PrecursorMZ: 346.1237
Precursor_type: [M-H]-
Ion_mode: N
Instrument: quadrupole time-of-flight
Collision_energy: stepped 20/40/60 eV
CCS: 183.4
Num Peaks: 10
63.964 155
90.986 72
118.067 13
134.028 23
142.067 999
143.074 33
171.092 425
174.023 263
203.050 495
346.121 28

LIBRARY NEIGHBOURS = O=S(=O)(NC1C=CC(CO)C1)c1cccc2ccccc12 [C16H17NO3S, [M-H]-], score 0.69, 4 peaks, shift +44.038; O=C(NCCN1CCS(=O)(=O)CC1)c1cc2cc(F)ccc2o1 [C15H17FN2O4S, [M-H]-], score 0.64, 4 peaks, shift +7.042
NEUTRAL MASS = 347.1304
CANDIDATE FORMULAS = C9H23ClFN7O2S (+0.9 ppm), C17H21N3O3S (+1.8 ppm), C16H26ClNO3S (-3.5 ppm), C10H21F3N5O3P (-7.0 ppm); 72 CHNOPSFCl formulas within 10 ppm
FORMULA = C17H21N3O3S
FRAGMENTS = 203.050 C7H11N2O3S-; 174.023 C6H8NO3S-; 171.092 C11H11N2-; 142.067 C10H8N-; 63.964 O2S-
GROUPS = sulfone, nitrile, urea, benzene ring, pyrrolidine
SMILES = N#CC1CN(C(=O)NCC2CCCS2(=O)=O)CC1c1ccccc1
